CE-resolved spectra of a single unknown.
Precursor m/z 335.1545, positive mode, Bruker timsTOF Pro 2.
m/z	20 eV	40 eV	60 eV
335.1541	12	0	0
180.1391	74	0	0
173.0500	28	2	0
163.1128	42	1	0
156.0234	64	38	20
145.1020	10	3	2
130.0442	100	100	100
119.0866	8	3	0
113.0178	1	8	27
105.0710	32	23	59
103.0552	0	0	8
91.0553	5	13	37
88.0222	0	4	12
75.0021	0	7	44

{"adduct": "[M+H]+", "fragments": "180.1391 C11H18NO+, 173.0500 C5H9N4OS+, 163.1128 C11H15O+, 156.0234 C5H6N3OS+, 130.0442 C4H8N3S+, 113.0178 C4H5N2S+, 91.0553 C7H7+", "formula": "C16H22N4O2S", "smiles": "CCc1nnc(NC(=O)NC(c2ccccc2)C(C)(C)CO)s1"}
